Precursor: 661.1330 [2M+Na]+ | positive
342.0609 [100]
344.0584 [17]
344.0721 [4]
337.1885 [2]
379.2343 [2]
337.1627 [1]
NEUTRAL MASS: 319.0724
FORMULA: C15H14ClN3O3
FRAGMENTS: 342.0609 C15H14ClN3NaO3+
INSTRUMENT: Bruker timsTOF Pro 2
COLLISION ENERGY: 20 eV
CCS: 238.6
